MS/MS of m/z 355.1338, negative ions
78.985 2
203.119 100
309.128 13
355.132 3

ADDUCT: [M+HCOO]-
NEUTRAL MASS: 310.1351
FORMULA: C15H22N2O3S
FRAGMENTS: 309.128 C15H21N2O3S-, 203.119 C12H15N2O-
NEUTRAL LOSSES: CH2O2 (formic acid from the adduct) to 309.128
GROUPS: sulfone, urea, benzene ring
SMILES: CS(=O)(=O)CCNC(=O)NC(c1ccccc1)C1CCC1
INSTRUMENT: Bruker timsTOF Pro 2
COLLISION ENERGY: 20 eV
CCS: 184.5
